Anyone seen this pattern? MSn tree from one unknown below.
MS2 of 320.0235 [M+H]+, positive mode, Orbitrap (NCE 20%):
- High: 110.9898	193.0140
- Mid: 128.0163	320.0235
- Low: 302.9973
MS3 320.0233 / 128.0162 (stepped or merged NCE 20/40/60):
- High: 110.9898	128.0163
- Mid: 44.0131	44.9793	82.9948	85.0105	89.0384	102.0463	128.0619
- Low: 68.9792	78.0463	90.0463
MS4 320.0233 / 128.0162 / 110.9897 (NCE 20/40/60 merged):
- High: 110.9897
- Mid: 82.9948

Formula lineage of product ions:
C15H14NOS3+, minus C10H8S2 gives C5H6NOS+, minus H3N gives C5H3OS+
What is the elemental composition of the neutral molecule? C15H13NOS3
Identify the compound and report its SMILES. c1ccc(C(=O)NCCc2ccc(-c3cccs3)s2)s1
